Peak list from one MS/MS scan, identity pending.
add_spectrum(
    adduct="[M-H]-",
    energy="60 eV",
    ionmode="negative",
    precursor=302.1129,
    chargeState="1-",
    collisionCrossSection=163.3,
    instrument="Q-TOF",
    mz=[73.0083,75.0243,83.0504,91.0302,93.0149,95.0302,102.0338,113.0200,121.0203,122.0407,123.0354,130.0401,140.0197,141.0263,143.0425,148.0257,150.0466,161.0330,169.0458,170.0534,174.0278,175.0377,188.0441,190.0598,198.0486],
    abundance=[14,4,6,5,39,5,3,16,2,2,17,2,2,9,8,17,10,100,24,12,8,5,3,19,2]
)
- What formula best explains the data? C13H16F3N3O2
- Candidate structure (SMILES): CC(O)(C(=O)N1CCc2[nH]nc(C(F)(F)F)c2C1)C1CC1
